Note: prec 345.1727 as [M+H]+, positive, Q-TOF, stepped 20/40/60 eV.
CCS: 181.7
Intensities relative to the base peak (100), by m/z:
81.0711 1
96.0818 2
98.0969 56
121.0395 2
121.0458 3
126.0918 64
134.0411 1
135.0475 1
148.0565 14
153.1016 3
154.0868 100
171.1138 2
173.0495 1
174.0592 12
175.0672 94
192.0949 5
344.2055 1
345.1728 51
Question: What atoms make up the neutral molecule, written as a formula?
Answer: C18H21FN4O2
Question: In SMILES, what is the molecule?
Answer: O=C(CN1CCCCCC1=O)NC(c1ccc(F)cc1)c1ncc[nH]1
